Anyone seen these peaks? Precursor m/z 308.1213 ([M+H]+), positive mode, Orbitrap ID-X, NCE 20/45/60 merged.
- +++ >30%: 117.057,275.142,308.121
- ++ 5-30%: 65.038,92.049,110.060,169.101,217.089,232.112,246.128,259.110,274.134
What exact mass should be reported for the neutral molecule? 307.1143. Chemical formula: C18H17N3S. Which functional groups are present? thioether; benzene ring; pyridine. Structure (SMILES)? n1ccccc1CSc1ccc(-c2ccc(CC)cc2)nn1.
